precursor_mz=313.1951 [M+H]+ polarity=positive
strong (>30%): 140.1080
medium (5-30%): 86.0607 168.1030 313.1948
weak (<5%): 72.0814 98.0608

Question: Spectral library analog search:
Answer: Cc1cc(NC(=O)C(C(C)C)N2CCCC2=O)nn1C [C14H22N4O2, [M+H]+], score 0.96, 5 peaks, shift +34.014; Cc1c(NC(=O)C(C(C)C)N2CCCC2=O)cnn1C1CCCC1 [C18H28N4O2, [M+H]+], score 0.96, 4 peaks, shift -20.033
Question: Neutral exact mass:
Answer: 312.1871
Question: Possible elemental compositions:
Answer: C14H22F2N6 (+1.4 ppm), C16H28N2O2S (+2.2 ppm), C13H27ClF2N4 (-4.5 ppm), C18H26F2O2 (-7.2 ppm); 23 CHNOPSFCl formulas within 10 ppm
Question: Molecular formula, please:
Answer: C16H28N2O2S
Question: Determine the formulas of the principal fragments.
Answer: 168.1030 C9H14NO2+, 140.1080 C8H14NO+, 98.0608 C5H8NO+, 86.0607 C4H8NO+
Question: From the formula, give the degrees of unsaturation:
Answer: 4
Question: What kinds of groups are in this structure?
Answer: amide, lactam, thioether
Question: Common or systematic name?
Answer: 3-methyl-N-[3-(methylsulfanyl)cyclohexyl]-2-(2-oxopyrrolidin-1-yl)butanamide
Question: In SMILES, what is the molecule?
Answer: CSC1CCCC(NC(=O)C(C(C)C)N2CCCC2=O)C1
Question: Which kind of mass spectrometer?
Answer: Bruker timsTOF Pro 2
Question: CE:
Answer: stepped 20/40/60 eV
Question: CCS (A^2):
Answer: 173.1
